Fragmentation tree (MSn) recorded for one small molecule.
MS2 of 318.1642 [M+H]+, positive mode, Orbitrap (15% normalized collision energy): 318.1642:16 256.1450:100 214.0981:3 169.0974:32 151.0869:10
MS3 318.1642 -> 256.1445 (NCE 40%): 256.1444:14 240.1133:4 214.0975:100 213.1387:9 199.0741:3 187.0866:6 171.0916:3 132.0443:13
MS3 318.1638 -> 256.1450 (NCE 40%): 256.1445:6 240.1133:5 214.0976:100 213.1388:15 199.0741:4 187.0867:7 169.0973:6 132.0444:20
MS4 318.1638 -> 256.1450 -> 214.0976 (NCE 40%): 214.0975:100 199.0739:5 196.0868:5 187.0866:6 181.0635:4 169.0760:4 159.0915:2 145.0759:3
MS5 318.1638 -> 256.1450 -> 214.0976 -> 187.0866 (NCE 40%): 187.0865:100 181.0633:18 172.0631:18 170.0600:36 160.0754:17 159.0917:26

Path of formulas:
C17H24N3OS+ -(C2H6S)-> C15H18N3O+ -(C3H6)-> C12H12N3O+ -(CHN)-> C11H11N2O+
Formula: C17H23N3OS
Smiles: CCSCc1cccc(NC(=O)c2cc(C(C)C)n(C)n2)c1
